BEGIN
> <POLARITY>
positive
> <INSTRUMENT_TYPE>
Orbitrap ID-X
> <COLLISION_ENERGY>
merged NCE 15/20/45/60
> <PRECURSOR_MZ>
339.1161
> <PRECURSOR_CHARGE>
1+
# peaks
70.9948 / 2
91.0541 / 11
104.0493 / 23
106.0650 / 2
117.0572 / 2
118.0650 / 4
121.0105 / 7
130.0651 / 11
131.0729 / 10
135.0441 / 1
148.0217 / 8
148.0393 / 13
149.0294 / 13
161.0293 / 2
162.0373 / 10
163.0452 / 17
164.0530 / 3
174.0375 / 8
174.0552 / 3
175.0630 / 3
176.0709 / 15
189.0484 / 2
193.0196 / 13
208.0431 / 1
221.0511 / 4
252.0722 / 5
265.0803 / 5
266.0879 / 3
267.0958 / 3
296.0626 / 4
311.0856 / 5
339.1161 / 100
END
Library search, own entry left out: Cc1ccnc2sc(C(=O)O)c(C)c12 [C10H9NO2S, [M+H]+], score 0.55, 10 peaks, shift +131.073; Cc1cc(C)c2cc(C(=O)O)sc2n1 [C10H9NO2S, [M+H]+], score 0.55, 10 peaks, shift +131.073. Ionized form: [M+H]+. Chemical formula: C19H18N2O2S. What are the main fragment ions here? 176.0709 C10H10NO2+; 174.0375 C10H8NS+; 162.0373 C9H8NS+; 148.0393 C8H6NO2+; 131.0729 C9H9N+; 130.0651 C9H8N+; 104.0493 C7H6N+; 91.0541 C7H7+. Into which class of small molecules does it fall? Organonitrogen compounds / Amines. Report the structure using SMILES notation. CCOC(=O)c1ccc(N(C)c2csc(-c3ccccc3)n2)cc1. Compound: Neuropathiazol.
